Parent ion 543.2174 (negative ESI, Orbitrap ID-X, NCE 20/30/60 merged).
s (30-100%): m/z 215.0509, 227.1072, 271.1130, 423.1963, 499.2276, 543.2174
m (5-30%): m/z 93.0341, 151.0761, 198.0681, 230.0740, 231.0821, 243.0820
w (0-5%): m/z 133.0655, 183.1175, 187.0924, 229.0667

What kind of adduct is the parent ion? [M-H]-
What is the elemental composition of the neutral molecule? C33H33FO6
Q: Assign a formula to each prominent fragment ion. 499.2276 C32H32FO4-; 243.0820 C18H11O-; 227.1072 C15H15O2-; 215.0509 C13H8FO2-; 93.0341 C6H5O-
Double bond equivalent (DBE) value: 17
Likely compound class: Benzene and substituted derivatives / Diphenylethers
Q: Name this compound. Etalocib
Can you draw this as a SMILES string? CCCc1c(OCCCOc2cc(O)c(-c3ccc(F)cc3)cc2CC)cccc1Oc1ccccc1C(=O)O
